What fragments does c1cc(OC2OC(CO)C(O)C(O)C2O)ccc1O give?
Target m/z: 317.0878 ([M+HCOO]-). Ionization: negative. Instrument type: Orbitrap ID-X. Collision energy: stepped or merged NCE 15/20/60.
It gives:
# above 30% of base peak
44.9978, 108.0212, 109.0290, 271.0813
# 5-30%
151.0396
# below 5%
71.0134, 89.0240, 101.0240, 113.0240, 161.0452, 163.0396
